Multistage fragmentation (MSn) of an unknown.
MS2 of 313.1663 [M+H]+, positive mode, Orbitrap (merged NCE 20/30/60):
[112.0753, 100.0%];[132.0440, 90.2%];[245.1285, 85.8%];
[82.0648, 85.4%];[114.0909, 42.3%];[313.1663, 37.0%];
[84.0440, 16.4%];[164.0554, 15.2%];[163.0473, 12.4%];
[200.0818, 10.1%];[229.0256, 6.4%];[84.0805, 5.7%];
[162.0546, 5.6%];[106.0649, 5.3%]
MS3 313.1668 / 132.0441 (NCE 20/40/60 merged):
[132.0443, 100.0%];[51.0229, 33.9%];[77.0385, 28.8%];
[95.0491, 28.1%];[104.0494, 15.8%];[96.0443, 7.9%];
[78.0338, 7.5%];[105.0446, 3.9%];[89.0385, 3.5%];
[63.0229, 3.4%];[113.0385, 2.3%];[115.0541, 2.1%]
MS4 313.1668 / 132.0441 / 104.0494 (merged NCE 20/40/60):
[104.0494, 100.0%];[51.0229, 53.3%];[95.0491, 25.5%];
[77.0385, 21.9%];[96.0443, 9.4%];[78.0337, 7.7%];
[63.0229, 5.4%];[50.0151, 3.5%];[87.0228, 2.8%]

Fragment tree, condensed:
C17H21N4O2+, minus C9H15N3O gives C8H6NO+, minus CO gives C7H6N+
- Deduce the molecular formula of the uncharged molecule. C17H20N4O2
- In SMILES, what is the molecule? O=C(Nc1cccc(Cn2cccn2)c1)N1C2CCC1COC2
